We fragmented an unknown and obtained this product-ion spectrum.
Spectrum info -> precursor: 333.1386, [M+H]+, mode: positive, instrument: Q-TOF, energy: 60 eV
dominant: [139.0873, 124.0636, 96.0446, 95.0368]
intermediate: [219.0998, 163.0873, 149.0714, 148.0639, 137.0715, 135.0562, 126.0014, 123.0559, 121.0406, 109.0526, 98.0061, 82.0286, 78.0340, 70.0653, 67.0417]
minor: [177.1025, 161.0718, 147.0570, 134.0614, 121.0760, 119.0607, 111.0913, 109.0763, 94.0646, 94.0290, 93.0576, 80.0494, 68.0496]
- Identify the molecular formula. C16H20N4O2S
- Structure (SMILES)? CN(C)c1ncccc1OC1CCN(C(=O)Nc2ccsc2)C1
